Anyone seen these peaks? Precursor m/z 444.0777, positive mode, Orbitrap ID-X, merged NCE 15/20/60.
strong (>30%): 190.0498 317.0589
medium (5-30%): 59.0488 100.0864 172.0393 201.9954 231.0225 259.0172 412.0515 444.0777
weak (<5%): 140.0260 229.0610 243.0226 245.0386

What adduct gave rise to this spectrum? [M+H]+. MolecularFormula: C21H18ClN3O4S. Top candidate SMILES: COCCn1c(SCC(=O)Nc2ccccc2Cl)nc2c(oc3ccccc32)c1=O.
